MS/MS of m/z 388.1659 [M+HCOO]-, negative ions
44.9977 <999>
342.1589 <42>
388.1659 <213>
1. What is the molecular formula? C14H25N5O3S
2. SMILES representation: Cc1c(C(C)NC(=O)NC2CCN(S(C)(=O)=O)CC2)cnn1C
3. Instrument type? Orbitrap ID-X
4. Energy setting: 15% (normalized)
